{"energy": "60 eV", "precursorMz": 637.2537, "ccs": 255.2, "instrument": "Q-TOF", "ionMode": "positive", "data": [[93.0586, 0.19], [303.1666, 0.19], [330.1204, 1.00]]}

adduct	[2M+Na]+
neutral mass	307.1321
formula	C18H17N3O2
rdbe	12
smiles	n1ccc(C)nc1C(NC(=O)c1coc2ccccc12)C1CC1
name	N-[cyclopropyl(4-methylpyrimidin-2-yl)methyl]-1-benzofuran-3-carboxamide
